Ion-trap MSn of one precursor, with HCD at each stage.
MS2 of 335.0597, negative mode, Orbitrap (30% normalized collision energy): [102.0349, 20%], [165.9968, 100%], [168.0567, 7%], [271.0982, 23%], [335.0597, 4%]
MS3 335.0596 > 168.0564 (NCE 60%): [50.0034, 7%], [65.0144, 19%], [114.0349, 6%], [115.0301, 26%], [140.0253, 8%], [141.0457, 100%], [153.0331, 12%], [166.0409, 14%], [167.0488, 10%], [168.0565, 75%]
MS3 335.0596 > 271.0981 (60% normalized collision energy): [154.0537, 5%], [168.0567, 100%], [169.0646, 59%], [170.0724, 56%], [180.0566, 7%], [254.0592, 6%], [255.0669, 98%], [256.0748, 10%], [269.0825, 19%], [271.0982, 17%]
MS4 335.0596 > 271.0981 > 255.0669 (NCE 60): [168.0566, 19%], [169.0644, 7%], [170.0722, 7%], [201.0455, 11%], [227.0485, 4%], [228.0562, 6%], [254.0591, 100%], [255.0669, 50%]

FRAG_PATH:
C17H11N4O2S- -(C7H5NO2S)-> C10H6N3-
{"adduct": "[M-H]-", "formula": "C17H12N4O2S", "class": "Sulfanilides", "smiles": "c1(S(=O)(=O)Nc2ccc(C)c3c(C#N)c[nH]c23)cccc(C#N)c1"}
